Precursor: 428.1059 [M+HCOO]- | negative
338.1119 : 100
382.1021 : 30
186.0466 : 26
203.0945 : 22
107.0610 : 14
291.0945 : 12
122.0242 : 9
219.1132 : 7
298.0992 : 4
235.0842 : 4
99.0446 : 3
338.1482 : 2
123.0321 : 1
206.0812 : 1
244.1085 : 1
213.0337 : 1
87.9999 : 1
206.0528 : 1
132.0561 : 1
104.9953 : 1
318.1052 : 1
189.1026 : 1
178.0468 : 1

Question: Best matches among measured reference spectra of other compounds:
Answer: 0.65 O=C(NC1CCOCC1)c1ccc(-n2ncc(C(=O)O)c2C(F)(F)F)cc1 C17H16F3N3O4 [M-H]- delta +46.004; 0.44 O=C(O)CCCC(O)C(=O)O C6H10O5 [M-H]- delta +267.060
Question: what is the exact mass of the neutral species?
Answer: 383.1093
Question: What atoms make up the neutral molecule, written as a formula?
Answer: C17H16F3N3O4
Question: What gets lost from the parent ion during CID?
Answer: CH2O2 (formic acid from the adduct) to 382.1021
Question: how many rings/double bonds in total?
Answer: 10
Question: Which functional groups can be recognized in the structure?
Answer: carboxylic acid, amide, benzene ring, pyrazole, trifluoromethyl
Question: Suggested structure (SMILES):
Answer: O=C(O)c1cnn(-c2cccc(NC(=O)C3CCCOC3)c2)c1C(F)(F)F
Question: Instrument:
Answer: Orbitrap ID-X
Question: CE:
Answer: NCE 15/20/60 merged
